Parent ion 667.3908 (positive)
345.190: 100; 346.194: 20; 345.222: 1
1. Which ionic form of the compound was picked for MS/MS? [2M+Na]+
2. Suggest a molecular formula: C16H26N4O3
3. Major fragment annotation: 345.190 C16H26N4NaO3+
4. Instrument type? Bruker timsTOF Pro 2
5. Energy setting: 60 eV
6. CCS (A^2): 268.9
